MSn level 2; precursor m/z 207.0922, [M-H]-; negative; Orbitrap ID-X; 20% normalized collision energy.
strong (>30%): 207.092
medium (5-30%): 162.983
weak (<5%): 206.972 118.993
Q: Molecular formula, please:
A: C14H12N2
